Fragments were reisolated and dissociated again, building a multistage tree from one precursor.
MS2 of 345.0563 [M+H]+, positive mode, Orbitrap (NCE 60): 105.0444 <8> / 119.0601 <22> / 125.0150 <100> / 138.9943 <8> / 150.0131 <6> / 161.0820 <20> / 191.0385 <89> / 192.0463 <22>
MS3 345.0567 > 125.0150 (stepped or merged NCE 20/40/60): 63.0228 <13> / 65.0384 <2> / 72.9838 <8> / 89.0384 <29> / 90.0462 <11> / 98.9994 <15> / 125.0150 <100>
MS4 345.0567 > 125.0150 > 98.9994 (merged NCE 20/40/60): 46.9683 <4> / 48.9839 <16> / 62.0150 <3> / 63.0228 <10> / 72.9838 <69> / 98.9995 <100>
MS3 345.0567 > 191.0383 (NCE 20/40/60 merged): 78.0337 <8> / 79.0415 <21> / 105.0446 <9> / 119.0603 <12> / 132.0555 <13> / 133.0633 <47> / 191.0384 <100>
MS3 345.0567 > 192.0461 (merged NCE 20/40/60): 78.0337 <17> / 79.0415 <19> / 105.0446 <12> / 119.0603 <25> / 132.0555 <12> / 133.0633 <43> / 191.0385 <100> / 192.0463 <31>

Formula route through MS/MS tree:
C16H14ClN4OS+ -(C9H8N4OS)-> C7H6Cl+ -(C2H2)-> C5H4Cl+
C16H14ClN4OS+ -(C8H7ClO)-> C8H7N4S+
C16H14ClN4OS+ -(C8H6ClO)-> C8H8N4S+
Q: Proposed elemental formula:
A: C16H13ClN4OS
Q: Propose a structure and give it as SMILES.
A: Cn1c(SCC(=O)c2ccc(Cl)cc2)nnc1-c1cccnc1
